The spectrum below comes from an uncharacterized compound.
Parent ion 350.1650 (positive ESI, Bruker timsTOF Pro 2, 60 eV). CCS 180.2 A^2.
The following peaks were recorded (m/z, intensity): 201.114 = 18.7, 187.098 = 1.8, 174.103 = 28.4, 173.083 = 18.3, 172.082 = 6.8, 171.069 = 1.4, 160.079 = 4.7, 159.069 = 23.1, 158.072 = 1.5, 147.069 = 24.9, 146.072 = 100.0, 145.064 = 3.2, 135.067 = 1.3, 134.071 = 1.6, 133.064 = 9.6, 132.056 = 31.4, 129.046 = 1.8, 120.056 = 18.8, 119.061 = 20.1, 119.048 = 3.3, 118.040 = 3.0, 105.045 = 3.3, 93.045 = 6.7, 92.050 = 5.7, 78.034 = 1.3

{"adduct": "[M+H]+", "formula": "C16H23N5O2S", "name": "N-cyclopentyl-1-{imidazo[1,5-a]pyrazin-8-yl}piperidine-3-sulfonamide", "smiles": "O=S(=O)(NC1CCCC1)C1CCCN(c2nccn3cncc23)C1"}
